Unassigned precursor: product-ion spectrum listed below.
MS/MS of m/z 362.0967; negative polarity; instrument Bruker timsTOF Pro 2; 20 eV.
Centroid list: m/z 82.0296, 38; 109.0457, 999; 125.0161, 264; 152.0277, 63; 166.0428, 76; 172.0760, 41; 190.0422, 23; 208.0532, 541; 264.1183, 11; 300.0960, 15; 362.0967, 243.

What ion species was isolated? [M-H]-. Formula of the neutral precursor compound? C19H19ClFNO3. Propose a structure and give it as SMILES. O=C(O)c1cccc(CN2CCC(O)(Cc3ccc(F)cc3)C2)c1Cl. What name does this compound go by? 2-chloro-3-({3-[(4-fluorophenyl)methyl]-3-hydroxypyrrolidin-1-yl}methyl)benzoic acid.
